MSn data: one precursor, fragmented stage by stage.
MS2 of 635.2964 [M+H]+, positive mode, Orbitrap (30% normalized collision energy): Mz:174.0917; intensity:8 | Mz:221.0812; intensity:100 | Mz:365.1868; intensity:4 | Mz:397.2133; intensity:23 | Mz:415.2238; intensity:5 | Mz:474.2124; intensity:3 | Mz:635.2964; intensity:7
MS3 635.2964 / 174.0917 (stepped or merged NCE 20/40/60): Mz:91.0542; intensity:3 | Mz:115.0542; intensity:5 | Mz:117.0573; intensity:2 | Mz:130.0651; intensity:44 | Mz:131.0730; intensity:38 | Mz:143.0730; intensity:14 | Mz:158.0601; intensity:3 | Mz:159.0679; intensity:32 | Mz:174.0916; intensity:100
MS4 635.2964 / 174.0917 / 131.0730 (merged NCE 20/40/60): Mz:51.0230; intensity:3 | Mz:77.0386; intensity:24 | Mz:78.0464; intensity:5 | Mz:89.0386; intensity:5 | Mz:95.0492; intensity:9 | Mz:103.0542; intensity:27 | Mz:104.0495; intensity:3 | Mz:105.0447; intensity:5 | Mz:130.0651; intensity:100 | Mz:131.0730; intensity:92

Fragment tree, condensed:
C35H43N2O9+, minus C24H31NO8 gives C11H12NO+, minus C2H3O gives C9H9N+
FORMULA: C35H42N2O9
CLASS: Alkaloids and derivatives > Yohimbine alkaloids
NP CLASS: Alkaloids; Tryptophan alkaloids; Yohimbine-like alkaloids
SMILES: COC(=O)C1C2CC3c4[nH]c5cc(OC)ccc5c4CCN3CC2CC(OC(=O)C=Cc2cc(OC)c(OC)c(OC)c2)C1OC
NAME: rescinnamine
